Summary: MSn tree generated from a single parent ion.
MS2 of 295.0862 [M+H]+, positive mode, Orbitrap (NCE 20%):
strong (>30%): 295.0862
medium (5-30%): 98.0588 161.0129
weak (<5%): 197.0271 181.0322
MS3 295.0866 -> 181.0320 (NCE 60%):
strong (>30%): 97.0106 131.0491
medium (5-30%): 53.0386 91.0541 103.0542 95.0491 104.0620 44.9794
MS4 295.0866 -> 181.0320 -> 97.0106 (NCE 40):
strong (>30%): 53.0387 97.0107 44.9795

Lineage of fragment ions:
C12H15N4O3S+ -(C3H6N4O)-> C9H9O2S+ -(C4H4O2)-> C5H5S+
Identify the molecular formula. C12H14N4O3S. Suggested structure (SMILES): Cn1nncc1NS(=O)(=O)c1ccc2c(c1)CCCO2.
